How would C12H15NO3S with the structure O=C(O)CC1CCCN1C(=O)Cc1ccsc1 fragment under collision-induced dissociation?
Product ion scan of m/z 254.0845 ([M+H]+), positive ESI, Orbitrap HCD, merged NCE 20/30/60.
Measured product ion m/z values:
254.0850 9
236.0744 28
194.0636 47
130.0863 22
112.0756 2
97.0104 45
70.0650 100
